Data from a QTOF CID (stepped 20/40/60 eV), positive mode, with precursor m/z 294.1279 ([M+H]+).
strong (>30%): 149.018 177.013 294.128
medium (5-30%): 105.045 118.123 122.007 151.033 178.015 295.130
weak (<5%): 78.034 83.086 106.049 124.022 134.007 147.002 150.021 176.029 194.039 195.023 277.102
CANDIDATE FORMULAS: C11H20FN3O3S (-1.1 ppm), C14H19N3O2S (+2.8 ppm), C13H24ClNO2S (-3.4 ppm), C8H19ClF3N5O (-8.2 ppm); 27 CHNOPSFCl formulas within 10 ppm
FORMULA: C14H19N3O2S
FRAGMENTS: 177.013 C8H5N2OS+; 149.018 C7H5N2S+; 118.123 C6H16NO+
SMILES: CC(C)C(CCO)NC(=O)c1sc2ncccc2c1N
NAME: 3-amino-N-(1-hydroxy-4-methylpentan-3-yl)thieno[2,3-b]pyridine-2-carboxamide
